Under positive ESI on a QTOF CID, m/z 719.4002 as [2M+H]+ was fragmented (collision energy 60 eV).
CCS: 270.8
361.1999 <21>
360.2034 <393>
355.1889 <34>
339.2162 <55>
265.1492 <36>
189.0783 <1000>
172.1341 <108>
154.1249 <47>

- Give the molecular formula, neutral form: C18H25N5O3
- Precursor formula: C36H51N10O6+
- Assigned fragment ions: 360.2034 C18H26N5O3+; 189.0783 C9H9N4O+; 172.1341 C9H18NO2+
- What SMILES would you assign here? Cc1nn(C)c2ncc(NC(=O)N3CC(C)OC4(CCOCC4)C3)cc12
- Compound: N-{1,3-dimethyl-1H-pyrazolo[3,4-b]pyridin-5-yl}-2-methyl-1,9-dioxa-4-azaspiro[5.5]undecane-4-carboxamide
